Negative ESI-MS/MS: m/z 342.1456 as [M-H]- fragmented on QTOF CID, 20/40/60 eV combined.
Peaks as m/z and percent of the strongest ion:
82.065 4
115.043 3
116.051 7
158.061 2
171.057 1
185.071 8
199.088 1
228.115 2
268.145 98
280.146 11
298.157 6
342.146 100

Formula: C18H21N3O4
Groups: carboxylic acid, amide, tertiary amine, nitrile, benzene ring, piperazine
Smiles: N#CCc1cccc(C(=O)N2CCN(C3(C(=O)O)CCOC3)CC2)c1
Name: 3-{4-[3-(cyanomethyl)benzoyl]piperazin-1-yl}oxolane-3-carboxylic acid
